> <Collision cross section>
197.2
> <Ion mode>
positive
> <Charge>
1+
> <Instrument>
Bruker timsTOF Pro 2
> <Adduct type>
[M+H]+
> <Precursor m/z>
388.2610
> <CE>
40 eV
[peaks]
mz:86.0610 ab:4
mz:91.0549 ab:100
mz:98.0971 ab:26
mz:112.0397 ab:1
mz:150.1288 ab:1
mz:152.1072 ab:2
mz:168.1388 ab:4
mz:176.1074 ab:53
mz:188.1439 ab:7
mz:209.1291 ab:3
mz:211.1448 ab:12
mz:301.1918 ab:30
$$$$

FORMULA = C22H33N3O3
SMILES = CCCNC(=O)C1(NC(=O)C2CN(Cc3ccccc3)CCO2)CCCCC1
